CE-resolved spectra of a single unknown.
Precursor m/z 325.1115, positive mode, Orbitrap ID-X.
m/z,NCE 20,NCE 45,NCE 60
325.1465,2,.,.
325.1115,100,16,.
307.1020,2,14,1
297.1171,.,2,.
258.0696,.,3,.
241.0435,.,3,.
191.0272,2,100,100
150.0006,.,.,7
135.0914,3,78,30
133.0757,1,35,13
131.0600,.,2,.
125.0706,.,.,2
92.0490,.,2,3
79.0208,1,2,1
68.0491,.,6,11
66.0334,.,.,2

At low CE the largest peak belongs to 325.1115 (C17H17N4OS+); by high CE, 191.0272 (C9H7N2OS+) is largest.
1. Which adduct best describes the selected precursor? [M+H]+
2. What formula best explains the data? C17H16N4OS
3. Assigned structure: Cc1cc(C(=O)Nc2ccc3sc(C)nc3c2)nc(C2CC2)n1
